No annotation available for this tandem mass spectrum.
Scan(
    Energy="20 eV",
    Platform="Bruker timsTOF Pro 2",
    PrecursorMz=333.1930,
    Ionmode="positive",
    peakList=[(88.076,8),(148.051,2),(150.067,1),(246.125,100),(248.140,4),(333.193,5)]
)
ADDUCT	[M+H]+
NEUTRAL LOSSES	C4H9NO (morpholine) to 246.125
FORMULA	C17H24N4O3
SMILES	C(C)(CC)Cc1nc(-c2cc(CN3CCOCC3)c[nH]c2=O)no1
